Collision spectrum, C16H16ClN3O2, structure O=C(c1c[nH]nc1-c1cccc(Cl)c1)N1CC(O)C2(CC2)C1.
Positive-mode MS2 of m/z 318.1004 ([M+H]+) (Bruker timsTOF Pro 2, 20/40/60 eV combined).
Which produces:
205.0174	100	C10H6ClN2O+
96.0814	25	C6H10N+
178.0066	21
300.0908	20	C16H15ClN3O+
318.1011	14	C16H17ClN3O2+
150.0118	11
111.0003	6	C6H4Cl+
